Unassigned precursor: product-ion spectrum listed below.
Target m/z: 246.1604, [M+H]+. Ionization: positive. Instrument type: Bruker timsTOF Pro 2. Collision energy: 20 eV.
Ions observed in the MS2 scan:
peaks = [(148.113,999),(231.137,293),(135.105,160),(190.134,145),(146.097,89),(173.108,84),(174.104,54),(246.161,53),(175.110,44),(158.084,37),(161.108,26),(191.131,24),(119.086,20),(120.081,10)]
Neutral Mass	245.1528
Formula	C14H19N3O
Smiles	CCc1nc(CNc2c(C)cc(C)cc2C)no1
Name	N-[(5-ethyl-1,2,4-oxadiazol-3-yl)methyl]-2,4,6-trimethylaniline
